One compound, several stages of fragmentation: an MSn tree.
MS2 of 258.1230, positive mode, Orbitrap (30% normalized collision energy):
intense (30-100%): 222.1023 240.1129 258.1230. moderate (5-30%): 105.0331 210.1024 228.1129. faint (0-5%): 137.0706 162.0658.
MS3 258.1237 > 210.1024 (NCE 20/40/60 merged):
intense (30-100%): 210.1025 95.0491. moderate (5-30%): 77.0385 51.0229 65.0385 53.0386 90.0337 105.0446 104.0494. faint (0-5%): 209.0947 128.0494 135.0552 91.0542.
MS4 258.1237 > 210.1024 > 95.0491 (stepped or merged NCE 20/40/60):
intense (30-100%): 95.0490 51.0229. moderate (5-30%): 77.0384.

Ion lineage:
C14H16N3O2+ -(CH4O2)-> C13H12N3+
Which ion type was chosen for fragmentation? [M+H]+
Identify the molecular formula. C14H15N3O2
What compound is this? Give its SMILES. O=C(Nc1cc(C2CCCO2)n[nH]1)c1ccccc1
What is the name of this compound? N-[3-(oxolan-2-yl)-1H-pyrazol-5-yl]benzamide
